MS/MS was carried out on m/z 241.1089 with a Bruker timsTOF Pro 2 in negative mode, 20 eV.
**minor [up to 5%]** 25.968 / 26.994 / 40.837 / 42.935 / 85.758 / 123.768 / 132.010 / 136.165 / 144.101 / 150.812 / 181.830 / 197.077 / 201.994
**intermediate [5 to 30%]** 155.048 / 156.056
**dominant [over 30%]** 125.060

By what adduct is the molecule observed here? [M-H]-. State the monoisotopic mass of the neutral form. 242.1168. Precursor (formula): C13H13N4O-. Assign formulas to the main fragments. 156.056 C9H6N3-, 125.060 C5H7N3O-. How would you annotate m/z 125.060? C5H7N3O-. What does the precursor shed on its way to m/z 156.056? C4H7NO. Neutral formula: C13H14N4O. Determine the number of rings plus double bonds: 9. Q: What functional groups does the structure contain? aniline nitrogen; nitrile; benzene ring. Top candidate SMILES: CCCc1nnc(NCc2cccc(C#N)c2)o1.
